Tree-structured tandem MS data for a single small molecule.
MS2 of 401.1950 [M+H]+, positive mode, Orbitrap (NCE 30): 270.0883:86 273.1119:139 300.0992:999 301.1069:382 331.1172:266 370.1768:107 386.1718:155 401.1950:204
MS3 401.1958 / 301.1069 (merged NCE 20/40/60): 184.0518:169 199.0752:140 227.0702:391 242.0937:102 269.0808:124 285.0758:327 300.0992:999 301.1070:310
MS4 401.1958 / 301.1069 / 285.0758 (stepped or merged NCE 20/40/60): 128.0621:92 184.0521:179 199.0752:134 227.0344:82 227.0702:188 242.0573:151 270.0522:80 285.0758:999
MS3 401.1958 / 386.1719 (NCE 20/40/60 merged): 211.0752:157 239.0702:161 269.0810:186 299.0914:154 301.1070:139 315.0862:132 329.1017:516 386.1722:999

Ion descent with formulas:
C23H29O6+, minus C6H12O gives C17H17O5+, minus CH4 gives C16H13O5+
C23H29O6+, minus CH3 gives C22H26O6+
Q: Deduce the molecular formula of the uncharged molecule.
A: C23H28O6
Q: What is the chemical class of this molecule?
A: Tannins / Hydrolyzable tannins
Q: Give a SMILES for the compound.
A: COc1cc2c(c(OC)c1OC)-c1c(cc3c(c1OC)OCO3)CC(C)C(C)C2
